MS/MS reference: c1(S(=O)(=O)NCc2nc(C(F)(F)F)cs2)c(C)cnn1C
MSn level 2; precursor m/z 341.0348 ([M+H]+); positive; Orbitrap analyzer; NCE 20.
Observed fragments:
97.0759 <100>
143.0273 <10>
159.0222 <10>
177.0328 <26>
181.0042 <4>
184.0038 <13>
244.9660 <12>
262.0618 <3>
341.0343 <17>
